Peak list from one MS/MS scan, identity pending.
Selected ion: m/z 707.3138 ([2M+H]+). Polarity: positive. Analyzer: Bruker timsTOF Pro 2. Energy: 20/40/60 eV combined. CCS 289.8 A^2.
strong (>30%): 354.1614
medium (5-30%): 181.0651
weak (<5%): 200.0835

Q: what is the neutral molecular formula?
C23H19N3O
Structure, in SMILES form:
c1(C)n[nH]c(-c2ccccc2)c1NC(=O)c1ccc(-c2ccccc2)cc1
